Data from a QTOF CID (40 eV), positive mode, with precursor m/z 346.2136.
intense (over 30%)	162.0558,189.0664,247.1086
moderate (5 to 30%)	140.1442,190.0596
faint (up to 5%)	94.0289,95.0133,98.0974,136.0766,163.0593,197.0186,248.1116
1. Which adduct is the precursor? [M+H]+
2. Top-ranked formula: C19H27N3O3
3. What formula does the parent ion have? C19H28N3O3+
4. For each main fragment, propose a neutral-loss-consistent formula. 247.1086 C13H15N2O3+, 189.0664 C10H9N2O2+, 162.0558 C9H8NO2+
5. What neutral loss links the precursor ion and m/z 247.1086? C6H13N
6. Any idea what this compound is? 2-[2-(furan-2-yl)-5-methyl-1,3-oxazol-4-yl]-N-[1-(4-methylpiperidin-1-yl)propan-2-yl]acetamide
7. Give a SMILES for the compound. Cc1oc(-c2ccco2)nc1CC(=O)NC(C)CN1CCC(C)CC1
